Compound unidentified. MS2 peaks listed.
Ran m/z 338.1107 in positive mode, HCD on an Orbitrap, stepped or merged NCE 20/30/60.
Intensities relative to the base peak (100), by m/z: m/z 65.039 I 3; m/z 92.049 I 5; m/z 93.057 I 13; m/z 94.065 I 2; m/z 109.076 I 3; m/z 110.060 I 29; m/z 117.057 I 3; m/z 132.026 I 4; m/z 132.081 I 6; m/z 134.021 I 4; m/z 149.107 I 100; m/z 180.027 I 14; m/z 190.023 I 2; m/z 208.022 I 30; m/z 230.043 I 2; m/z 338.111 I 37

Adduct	[M+H]+
Precursor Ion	C16H15F3N3O2+
Fragments	149.107 C9H13N2+; 134.021 C5H3F3N+; 132.081 C9H10N+; 93.057 C6H7N+; 92.049 C6H6N+
Formula	C16H14F3N3O2
Rdbe	10
Groups	amide, pyridine, trifluoromethyl
Smiles	O=C(c1cc(C(F)(F)F)c[nH]c1=O)N(Cc1ccccn1)C1CC1
